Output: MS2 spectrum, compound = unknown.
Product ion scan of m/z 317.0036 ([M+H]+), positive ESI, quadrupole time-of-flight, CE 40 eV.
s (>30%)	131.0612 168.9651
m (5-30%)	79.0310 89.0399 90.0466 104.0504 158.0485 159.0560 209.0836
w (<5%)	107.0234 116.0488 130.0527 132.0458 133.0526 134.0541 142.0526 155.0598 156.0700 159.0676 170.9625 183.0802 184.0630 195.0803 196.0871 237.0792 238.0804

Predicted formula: C13H9BrN4O. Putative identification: 2-{3-[(3-bromophenyl)methyl]-1,2,4-oxadiazol-5-yl}pyrazine. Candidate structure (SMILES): Brc1cccc(Cc2noc(-c3cnccn3)n2)c1.
